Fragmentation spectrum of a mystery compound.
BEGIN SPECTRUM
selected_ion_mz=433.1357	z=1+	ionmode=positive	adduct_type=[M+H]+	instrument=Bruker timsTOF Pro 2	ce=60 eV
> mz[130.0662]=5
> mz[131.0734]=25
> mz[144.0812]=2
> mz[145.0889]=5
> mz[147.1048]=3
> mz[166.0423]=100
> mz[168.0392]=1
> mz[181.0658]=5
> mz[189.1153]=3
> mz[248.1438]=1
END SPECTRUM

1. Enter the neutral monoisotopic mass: 432.1274
2. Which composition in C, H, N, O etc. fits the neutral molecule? C22H25ClN2O3S
3. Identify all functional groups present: amide; aniline nitrogen; sulfonamide; benzene ring; aryl chloride
4. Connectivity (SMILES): CC(=O)N1CCc2ccc(S(=O)(=O)N3CC(C)(C)c4c(Cl)cccc43)cc2CC1
